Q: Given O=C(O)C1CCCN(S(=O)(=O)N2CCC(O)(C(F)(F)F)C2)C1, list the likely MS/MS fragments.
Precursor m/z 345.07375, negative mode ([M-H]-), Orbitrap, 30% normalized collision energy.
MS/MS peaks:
110.06158 34 C6H8NO-
128.07211 56 C6H10NO2-
148.04416 330 C5H10NO2S-
190.01829 999 C6H8NO4S-
301.08426 145 C10H16F3N2O3S-
345.07416 216 C11H16F3N2O5S-
